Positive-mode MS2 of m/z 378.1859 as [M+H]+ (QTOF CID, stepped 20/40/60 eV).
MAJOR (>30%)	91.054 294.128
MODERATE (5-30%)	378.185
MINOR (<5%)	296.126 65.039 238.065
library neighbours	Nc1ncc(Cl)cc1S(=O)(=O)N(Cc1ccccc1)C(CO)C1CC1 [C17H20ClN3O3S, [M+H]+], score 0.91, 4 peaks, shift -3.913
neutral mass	377.1773
formula	C19H27N3O3S
precursor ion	C19H28N3O3S+
diagnostic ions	91.054 = benzyl/tropylium
smiles	c1nc(S(=O)(=O)N(Cc2ccccc2)C(CO)C2CC2)cn1C(C)CC
